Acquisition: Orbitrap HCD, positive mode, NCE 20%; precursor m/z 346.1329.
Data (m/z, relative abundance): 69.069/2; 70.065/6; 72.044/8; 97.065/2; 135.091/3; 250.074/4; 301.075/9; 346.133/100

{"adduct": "[M+H]+", "formula": "C16H19N5O2S", "smiles": "CN(C)C(=O)c1sc(NC(=O)c2cc(C)nc(C3CC3)n2)nc1C"}
